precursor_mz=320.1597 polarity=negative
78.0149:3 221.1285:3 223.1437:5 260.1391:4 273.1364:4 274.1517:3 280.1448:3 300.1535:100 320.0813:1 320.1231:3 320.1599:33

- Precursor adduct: [M-H]-
- Neutral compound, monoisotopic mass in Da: 321.1664
- Assigned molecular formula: C14H22F3N3O2
- Main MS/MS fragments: 300.1535 C14H20F2N3O2-; 274.1517 C13H19F3N3-; 260.1391 C12H17F3N3-
- Enter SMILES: O=C(NCC(F)(F)F)NC1CCN(C(=O)C2CCCCC2)C1
- Instrument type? Bruker timsTOF Pro 2
- Collision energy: 20 eV
- CCS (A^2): 177.3
